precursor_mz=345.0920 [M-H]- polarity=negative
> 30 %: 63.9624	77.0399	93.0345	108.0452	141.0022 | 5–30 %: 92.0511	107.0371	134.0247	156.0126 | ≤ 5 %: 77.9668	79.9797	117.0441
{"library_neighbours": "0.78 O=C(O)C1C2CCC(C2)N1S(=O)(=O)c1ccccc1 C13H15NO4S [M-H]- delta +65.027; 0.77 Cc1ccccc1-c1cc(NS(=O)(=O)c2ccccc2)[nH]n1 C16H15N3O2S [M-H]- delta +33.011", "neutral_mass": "346.0987", "formula": "C17H18N2O4S", "fragments": "141.0022 C6H5O2S-, 108.0452 C6H6NO-, 77.0399 C6H5-", "groups": "amide; phenol; sulfonamide; benzene ring; pyrrolidine", "smiles": "O=C(Nc1ccccc1O)C1CCCN1S(=O)(=O)c1ccccc1", "instrument": "Bruker timsTOF Pro 2", "collision_energy": "60 eV", "ccs": "172.1"}
